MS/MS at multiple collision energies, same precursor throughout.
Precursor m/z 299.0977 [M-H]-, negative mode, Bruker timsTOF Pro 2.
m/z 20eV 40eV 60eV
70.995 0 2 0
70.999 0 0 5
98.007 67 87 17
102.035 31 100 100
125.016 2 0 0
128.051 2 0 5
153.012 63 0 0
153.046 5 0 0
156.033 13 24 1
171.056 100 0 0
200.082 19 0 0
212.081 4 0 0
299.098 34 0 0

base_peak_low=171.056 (C10H7N2O-); base_peak_high=102.035 (C7H4N-)
Q: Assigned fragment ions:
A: 200.082 C11H10N3O-, 171.056 C10H7N2O-, 156.033 C9H4N2O-, 153.012 C6H5N2OS-, 102.035 C7H4N-, 98.007 C4H4NS-
Q: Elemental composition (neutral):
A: C15H16N4OS
Q: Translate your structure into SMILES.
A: Cc1csc(CNC(=O)NC(C)c2ccc(C#N)cc2)n1
